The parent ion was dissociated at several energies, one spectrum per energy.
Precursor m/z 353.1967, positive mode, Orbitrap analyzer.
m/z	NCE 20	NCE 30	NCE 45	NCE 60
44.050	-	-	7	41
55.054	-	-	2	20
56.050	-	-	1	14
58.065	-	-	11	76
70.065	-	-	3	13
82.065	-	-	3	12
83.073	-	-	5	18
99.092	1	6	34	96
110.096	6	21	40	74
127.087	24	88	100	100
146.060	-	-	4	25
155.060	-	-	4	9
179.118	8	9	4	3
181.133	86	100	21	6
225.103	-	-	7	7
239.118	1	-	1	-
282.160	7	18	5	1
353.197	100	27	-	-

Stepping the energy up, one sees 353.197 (C20H25N4O2+) lose its lead to 127.087 (C6H11N2O+).
Fragmented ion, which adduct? [M+H]+
Deduce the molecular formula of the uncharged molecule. C20H24N4O2
Molecular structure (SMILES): CN1CCC(N2CCC(NC(=O)c3nccc4ccccc34)CC2)C1=O
